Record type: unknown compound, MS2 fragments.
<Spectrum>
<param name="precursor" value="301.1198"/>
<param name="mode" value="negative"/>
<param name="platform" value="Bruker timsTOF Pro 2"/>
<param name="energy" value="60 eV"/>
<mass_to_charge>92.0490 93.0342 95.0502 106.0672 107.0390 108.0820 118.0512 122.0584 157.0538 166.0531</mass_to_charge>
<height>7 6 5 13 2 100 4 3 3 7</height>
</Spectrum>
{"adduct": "[M-H]-", "formula": "C16H18N2O4", "groups": "carboxylic acid, amide, furan", "smiles": "CC(C)c1[nH]ccc1C(=O)N1CCc2occc2C1C(=O)O"}
